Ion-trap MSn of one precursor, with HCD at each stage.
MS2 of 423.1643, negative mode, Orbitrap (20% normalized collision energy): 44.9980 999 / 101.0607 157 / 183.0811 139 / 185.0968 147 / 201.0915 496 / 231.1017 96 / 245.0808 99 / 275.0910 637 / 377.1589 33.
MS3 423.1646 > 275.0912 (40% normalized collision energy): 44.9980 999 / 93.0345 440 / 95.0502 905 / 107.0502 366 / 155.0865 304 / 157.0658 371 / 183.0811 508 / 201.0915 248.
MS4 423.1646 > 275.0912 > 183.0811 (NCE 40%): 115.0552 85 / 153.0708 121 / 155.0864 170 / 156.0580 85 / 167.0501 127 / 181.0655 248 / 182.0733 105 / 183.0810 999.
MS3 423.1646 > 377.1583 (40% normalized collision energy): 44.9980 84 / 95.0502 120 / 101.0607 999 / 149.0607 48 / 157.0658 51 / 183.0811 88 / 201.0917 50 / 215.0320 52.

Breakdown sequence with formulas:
C21H27O9- -(C6H12O4)-> C15H15O5-
C21H27O9- -(CH2O2)-> C20H25O7-
ADDUCT: [M+HCOO]-
FORMULA: C20H26O7
CLASS: Prenol lipids / Terpene lactones
SMILES: C=C1C(=O)OC2C=C(CO)CCC=C(C=O)C(O)C(OC(=O)C(C)CC)C12
